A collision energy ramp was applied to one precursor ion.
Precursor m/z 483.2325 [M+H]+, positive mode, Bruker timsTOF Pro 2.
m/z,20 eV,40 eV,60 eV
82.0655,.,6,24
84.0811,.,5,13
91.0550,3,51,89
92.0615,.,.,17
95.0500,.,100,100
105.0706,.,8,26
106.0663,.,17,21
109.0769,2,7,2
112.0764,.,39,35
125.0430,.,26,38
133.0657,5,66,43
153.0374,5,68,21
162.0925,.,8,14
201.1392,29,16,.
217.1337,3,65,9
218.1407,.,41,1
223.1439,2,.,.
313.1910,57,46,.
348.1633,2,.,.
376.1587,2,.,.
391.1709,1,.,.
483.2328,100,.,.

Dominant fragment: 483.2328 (C27H35N2O4S+) at low energy, 95.0500 (C6H7O+) at high energy.
1. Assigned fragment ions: 313.1910 C19H25N2O2+, 217.1337 C13H17N2O+, 201.1392 C13H17N2+, 162.0925 C10H12NO+, 153.0374 C8H9OS+, 133.0657 C9H9O+, 125.0430 C7H9S+, 112.0764 C6H10NO+
2. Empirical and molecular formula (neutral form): C27H34N2O4S
3. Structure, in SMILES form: Cc1ccc(C)c(S(=O)(=O)C2(C(=O)N3CCC(C(=O)NCc4ccccc4)CC3)CCCC2)c1
